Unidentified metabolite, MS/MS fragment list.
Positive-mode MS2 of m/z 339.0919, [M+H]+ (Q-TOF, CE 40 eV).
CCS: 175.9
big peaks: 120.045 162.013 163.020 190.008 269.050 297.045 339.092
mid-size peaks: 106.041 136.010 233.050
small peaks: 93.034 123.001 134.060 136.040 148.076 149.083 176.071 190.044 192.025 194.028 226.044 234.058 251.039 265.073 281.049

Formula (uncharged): C17H14N4O2S
Translate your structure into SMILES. CC1COc2ccccc2N1C(=O)c1cnc(-c2ncccn2)s1
